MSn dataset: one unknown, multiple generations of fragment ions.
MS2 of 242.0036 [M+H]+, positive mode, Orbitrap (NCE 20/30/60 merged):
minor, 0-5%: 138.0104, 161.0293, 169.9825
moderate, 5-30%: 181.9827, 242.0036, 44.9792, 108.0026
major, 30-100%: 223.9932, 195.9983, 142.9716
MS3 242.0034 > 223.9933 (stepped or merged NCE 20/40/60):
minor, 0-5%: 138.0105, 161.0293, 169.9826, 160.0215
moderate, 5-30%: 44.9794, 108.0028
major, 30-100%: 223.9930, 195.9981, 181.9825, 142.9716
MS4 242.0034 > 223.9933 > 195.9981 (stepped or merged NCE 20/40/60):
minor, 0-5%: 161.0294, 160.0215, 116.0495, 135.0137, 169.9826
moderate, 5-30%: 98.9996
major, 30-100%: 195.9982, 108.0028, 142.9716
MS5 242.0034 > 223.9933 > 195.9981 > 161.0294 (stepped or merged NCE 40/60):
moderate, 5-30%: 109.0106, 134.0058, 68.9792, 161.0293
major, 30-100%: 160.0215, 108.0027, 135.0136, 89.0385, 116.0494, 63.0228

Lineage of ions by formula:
C10H9ClNO2S+ -(H2O)-> C10H7ClNOS+ -(CO)-> C9H7ClNS+ -(Cl)-> C9H7NS+
Formula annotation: C10H8ClNO2S
Name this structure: 3-(5-chloro-1,3-benzothiazol-2-yl)propanoic acid
2D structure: O=C(O)CCc1nc2cc(Cl)ccc2s1
